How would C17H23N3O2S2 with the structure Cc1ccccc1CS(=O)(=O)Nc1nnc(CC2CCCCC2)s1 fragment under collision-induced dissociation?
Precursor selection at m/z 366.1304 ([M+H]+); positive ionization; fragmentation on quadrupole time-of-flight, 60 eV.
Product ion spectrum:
77.039:13[C6H5+] 79.055:14[C6H7+] 103.055:13[C8H7+] 105.070:100[C8H9+] 198.107:3[C9H16N3S+]
CCS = 183.0
